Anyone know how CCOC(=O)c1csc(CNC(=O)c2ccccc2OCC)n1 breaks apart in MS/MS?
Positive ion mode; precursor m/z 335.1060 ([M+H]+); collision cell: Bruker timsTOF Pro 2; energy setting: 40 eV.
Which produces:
121.029:100[C7H5O2+] 121.065:92[C8H9O+] 149.060:38[C9H9O2+] 131.049:27[C9H7O+] 93.071:11[C7H9+] 103.055:11[C8H7+] 93.034:8[C6H5O+] 91.055:6[C7H7+] 77.039:5[C6H5+]
Collision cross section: 178.9
